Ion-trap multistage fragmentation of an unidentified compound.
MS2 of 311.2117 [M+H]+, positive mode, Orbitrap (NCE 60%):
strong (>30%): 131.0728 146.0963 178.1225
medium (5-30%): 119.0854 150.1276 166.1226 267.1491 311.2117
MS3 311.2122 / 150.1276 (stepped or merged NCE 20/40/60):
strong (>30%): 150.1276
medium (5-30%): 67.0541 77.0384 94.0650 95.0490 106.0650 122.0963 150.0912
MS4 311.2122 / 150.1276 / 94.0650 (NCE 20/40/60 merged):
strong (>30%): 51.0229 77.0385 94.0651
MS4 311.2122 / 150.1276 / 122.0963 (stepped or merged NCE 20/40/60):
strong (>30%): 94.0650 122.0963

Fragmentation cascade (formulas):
C20H27N2O+, minus C10H11NO gives C10H16N+, minus C4H8 gives C6H8N+
C20H27N2O+, minus C10H11NO gives C10H16N+, minus C2H4 gives C8H12N+
Give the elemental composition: C20H26N2O
Which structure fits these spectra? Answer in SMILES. CCN(CC)c1ccc(C=Nc2c(C)cc(C)cc2C)c(O)c1
Which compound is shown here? 5-(diethylamino)-2-[(mesitylimino)methyl]phenol
